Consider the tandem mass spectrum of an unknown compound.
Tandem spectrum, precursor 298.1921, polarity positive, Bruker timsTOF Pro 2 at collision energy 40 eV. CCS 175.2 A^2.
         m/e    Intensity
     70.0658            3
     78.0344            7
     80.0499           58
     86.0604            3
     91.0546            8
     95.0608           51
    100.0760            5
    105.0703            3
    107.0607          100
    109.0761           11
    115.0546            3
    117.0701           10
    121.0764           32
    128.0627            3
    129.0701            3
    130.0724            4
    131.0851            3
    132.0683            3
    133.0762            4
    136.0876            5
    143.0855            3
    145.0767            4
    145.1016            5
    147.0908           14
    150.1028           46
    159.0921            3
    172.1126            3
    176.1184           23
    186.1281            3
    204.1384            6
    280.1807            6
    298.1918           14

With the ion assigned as [M+H]+, the free molecule has mass 298.1921 - 1.0073 = 297.1848.
Candidates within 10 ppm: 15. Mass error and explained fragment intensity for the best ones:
C15H24FN3O2 -1.5 ppm, 89%
C18H23N3O +2.4 ppm, 95%
C16H28NO2P -3.2 ppm, 25%
C11H20FN9 +7.6 ppm, 91%
C15H27N3OS -9.0 ppm, 88%
m/z 280.1807 unexplained by C11H20FN9; explained by C18H23N3O as C18H22N3+.
With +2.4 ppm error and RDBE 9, C18H23N3O fits the fragments better than the alternatives.
Fragment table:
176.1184 C10H14N3+, loss of C8H10O
150.1028 C8H12N3+, loss of C10H12O
147.0908 C9H11N2+, loss of C9H13NO
121.0764 C7H9N2+, loss of C11H15NO
117.0701 C9H9+, loss of C9H15N3O
109.0761 C6H9N2+, loss of C12H15NO
107.0607 C6H7N2+, loss of C12H17NO
95.0608 C5H7N2+, loss of C13H17NO
80.0499 C5H6N+, loss of C13H18N2O
Fragment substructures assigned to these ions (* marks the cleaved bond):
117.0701 *CCC(*)c1ccccc1
109.0761 *Cc1ccnc(N)c1
107.0607 *Cc1ccnc(N)c1
95.0608 *c1ccnc(N)c1
Result: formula C18H23N3O, SMILES Nc1cc(CN2CCC(c3ccccc3)C(CO)C2)ccn1
